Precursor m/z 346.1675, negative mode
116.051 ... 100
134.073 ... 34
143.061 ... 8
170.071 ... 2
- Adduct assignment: [M-H]-
- Monoisotopic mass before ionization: 347.1746
- Formula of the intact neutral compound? C20H21N5O
- Major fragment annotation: 143.061 C9H7N2-, 134.073 C7H8N3-
- Give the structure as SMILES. c1ccc(-n2nccc2C2OCCC2Nc2ccnc(C3CC3)n2)cc1
- MS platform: Bruker timsTOF Pro 2
- Collision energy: 40 eV
- Collision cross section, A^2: 186.0
